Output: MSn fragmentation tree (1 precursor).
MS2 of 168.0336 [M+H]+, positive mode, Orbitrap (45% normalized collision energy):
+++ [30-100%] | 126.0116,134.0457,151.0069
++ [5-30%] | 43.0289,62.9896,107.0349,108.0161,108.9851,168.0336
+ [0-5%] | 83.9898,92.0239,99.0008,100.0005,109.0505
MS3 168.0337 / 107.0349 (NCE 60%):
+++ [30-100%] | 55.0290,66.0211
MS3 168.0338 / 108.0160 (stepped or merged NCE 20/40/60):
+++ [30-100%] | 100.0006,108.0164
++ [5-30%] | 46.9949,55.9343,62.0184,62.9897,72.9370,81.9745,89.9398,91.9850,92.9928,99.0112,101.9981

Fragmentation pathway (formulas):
C5H6N5S+, minus CH3NS gives C4H3N4+
Molecular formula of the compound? C5H5N5S
Q: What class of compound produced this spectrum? Organoheterocyclic compounds > Imidazopyrimidines > Purines and purine derivatives
From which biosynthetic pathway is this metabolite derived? Alkaloids; Pseudoalkaloids; Purine alkaloids
Exam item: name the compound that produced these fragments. 6-Thioguanine
Resolved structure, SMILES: Nc1nc(S)c2[nH]cnc2n1
